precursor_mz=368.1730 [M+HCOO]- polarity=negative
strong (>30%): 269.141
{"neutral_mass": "323.1746", "formula": "C18H21N5O", "name": "N-(2-cyanoethyl)-N-ethyl-2-{[4-(4-methylpyrimidin-2-yl)phenyl]amino}acetamide", "smiles": "CCN(CCC#N)C(=O)CNc1ccc(-c2nccc(C)n2)cc1", "instrument": "Bruker timsTOF Pro 2", "collision_energy": "20 eV", "ccs": "195.1"}
